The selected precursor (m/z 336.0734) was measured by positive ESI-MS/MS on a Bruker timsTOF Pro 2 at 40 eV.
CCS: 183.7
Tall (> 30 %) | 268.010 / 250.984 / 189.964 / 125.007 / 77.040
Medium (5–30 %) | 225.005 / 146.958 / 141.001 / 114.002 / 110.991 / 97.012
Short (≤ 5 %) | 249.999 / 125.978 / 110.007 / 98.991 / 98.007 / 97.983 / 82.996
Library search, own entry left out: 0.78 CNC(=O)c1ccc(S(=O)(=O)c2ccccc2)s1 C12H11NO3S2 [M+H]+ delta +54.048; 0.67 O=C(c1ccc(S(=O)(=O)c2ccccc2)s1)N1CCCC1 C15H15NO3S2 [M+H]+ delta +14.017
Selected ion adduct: [M+H]+
Possible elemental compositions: C12H16F2N3O2PS (-2.3 ppm), C16H17NO3S2 (+3.4 ppm), C12H17NO8S (-4.1 ppm), C8H13F4N5O3S (-4.2 ppm), C10H10N9O3P (+5.1 ppm); 82 CHNOPSFCl formulas within 10 ppm
Anyone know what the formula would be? C16H17NO3S2
What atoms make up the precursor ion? C16H18NO3S2+
Main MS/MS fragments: 250.984 C11H7O3S2+, 125.007 C6H5OS+, 77.040 C6H5+
Number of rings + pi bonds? 9
Predicted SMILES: O=C(NC1CCCC1)c1ccc(S(=O)(=O)c2ccccc2)s1
